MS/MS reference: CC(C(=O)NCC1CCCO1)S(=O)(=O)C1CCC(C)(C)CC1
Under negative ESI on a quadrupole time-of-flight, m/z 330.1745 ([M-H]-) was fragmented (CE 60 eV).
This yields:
strong (>30%): 63.9620 [O2S-] 93.0022 [C2H5O2S-]
medium (5-30%): 64.9715 [HO2S-] 72.0453 [C3H6NO-] 73.9827 [C2H2OS-] 91.9930 [C2H4O2S-]
weak (<5%): 201.0457 [C8H11NO3S-]
